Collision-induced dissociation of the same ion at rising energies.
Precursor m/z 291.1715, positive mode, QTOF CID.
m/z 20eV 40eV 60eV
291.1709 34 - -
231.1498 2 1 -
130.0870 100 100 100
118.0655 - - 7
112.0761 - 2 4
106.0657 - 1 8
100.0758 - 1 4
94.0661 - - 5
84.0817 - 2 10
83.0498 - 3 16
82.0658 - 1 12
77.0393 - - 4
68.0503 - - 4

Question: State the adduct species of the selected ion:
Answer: [M+H]+
Question: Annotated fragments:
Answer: 130.0870 C6H12NO2+; 83.0498 C5H7O+; 82.0658 C5H8N+
Question: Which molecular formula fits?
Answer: C16H22N2O3
Question: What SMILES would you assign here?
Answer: O=C(CN1CC(O)CC1CO)N1CCCc2ccccc21
